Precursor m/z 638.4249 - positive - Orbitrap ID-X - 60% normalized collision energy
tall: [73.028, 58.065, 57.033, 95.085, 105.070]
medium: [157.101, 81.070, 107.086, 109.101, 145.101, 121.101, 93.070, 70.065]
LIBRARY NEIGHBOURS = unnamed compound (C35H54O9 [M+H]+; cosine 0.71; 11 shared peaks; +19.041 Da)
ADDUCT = [M+NH4]+
NEUTRAL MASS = 620.3924
FORMULA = C35H56O9
CLASS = Steroidal glycosides
SMILES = CC1CC2OC3(OC2C(C)(C)O)C1C1(C)CCC24CC25CCC(OC2OCC(O)C(O)C2O)C(C)(C)C5CCC4C1(C)C3O
NAME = Cimigenol 3-O-beta-D-xylopyranoside
MAIN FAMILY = Ranunculaceae
